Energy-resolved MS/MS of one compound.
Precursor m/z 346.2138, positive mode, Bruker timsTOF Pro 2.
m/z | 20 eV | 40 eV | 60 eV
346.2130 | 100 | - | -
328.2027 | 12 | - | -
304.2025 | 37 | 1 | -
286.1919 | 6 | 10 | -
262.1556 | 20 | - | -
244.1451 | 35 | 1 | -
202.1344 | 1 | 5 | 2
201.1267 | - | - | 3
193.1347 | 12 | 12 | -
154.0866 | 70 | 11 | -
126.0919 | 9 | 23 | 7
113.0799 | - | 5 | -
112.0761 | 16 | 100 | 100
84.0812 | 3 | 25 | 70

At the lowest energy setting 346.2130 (C19H28N3O3+) is the base peak; at the highest, 112.0761 (C6H10NO+) is.
- What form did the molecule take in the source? [M+H]+
- Which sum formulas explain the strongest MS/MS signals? 328.2027 C19H26N3O2+, 304.2025 C17H26N3O2+, 262.1556 C14H20N3O2+, 244.1451 C14H18N3O+, 193.1347 C11H17N2O+, 154.0866 C8H12NO2+, 126.0919 C7H12NO+, 112.0761 C6H10NO+
- Which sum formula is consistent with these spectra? C19H27N3O3
- Structure, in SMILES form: CC(=O)N1CCCC(C(=O)Nc2cccc(NC(=O)C(C)(C)C)c2)C1
- Proper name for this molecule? 1-acetyl-N-[3-(2,2-dimethylpropanamido)phenyl]piperidine-3-carboxamide
